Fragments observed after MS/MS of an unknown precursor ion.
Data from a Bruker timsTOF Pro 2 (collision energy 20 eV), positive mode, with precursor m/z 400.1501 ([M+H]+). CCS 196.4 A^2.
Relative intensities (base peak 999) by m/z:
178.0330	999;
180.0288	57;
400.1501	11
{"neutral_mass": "399.1417", "formula": "C21H22FN3O2S", "smiles": "Cn1c(=O)sc2cc(CNC3CCN(C(=O)c4ccccc4F)CC3)ccc21"}
